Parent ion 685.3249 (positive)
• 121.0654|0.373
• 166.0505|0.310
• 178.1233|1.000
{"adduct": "[2M+H]+", "formula": "C19H22N2O4", "precursor_ion": "C38H45N4O8+", "fragments": "178.1233 C11H16NO+; 166.0505 C8H8NO3+; 121.0654 C8H9O+", "rdbe": "10", "smiles": "COc1ccccc1CN(C(=O)Cn1c(C)cc(O)cc1=O)C1CC1", "instrument": "Bruker timsTOF Pro 2", "collision_energy": "40 eV", "ccs": "256.8"}
